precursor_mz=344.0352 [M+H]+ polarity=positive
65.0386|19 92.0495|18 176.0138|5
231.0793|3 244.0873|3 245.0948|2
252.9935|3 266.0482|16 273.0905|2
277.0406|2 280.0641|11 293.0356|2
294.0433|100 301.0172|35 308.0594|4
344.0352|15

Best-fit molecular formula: C17H11Cl2N3O
Fragment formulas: 308.0594 C17H11ClN3O+, 294.0433 C16H9ClN3O+, 280.0641 C16H11ClN3+, 266.0482 C15H9ClN3+, 244.0873 C16H10N3+
Structure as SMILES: Cn1c(=O)c(-c2nc3ccccc3[nH]2)c(Cl)c2cc(Cl)ccc21
Identified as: 3-(1H-benzimidazol-2-yl)-4,6-dichloro-1-methyl-2(1H)-quinolinone
MS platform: Orbitrap ID-X
CE: NCE 75
